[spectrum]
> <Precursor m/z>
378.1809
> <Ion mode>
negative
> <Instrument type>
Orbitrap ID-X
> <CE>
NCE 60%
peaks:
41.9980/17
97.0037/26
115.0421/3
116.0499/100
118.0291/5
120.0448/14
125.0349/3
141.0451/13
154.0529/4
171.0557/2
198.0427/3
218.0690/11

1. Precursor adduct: [M-H]-
2. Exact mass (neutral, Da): 379.1896
3. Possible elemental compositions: C16H26N7O2P (-1.0 ppm), C20H24F3N3O (+2.7 ppm), C22H25N3O3 (-3.7 ppm), C18H29N5S2 (+4.6 ppm); 29 CHNOPSFCl formulas within 5 ppm
4. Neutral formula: C22H25N3O3
5. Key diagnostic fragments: 41.9980 = cyanate
6. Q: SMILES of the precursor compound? COc1ccc(CNC(=O)C(NC(=O)c2cc3ccccc3[nH]2)C(C)C)cc1
7. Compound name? EiM08-08769
